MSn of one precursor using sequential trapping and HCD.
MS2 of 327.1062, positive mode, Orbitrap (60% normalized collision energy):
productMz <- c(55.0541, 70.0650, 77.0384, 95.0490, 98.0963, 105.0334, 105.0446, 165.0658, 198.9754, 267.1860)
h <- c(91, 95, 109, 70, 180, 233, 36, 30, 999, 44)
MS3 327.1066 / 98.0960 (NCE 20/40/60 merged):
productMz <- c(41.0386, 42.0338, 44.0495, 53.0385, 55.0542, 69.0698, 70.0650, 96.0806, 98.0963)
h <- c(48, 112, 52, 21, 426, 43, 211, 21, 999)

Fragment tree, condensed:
C15H24BrN2O+, minus C9H12BrNO gives C6H12N+
{"adduct": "[M+H]+", "formula": "C15H23BrN2O", "smiles": "CN1CCC(N(C)Cc2ccc(OC)c(Br)c2)CC1", "name": "N-(3-bromo-4-methoxybenzyl)-N,1-dimethyl-4-piperidinamine"}
